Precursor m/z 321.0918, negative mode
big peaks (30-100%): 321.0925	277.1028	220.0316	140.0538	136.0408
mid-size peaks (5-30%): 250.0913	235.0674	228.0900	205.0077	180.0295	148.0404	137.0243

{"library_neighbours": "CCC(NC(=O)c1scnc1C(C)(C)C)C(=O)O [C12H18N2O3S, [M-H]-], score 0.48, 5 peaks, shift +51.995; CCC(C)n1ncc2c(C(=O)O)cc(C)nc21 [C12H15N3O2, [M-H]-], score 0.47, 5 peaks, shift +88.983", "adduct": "[M-H]-", "candidate_formulas": "C10H21F2O7P (-0.7 ppm), C15H18N2O4S (+1.1 ppm), C16H11FN6O (+3.8 ppm), C14H21Cl2FN2O (-7.5 ppm); 68 CHNOPSFCl formulas within 10 ppm", "formula": "C15H18N2O4S", "neutral_losses": "CO2 (carbon dioxide) to 277.1028", "rdbe": "8", "groups": "carboxylic acid, amide, furan, thiazole", "smiles": "c1(C)oc(CNC(=O)c2scnc2C(C)(C)C)cc1C(=O)O", "instrument": "Bruker timsTOF Pro 2", "collision_energy": "20 eV", "ccs": "189.6"}
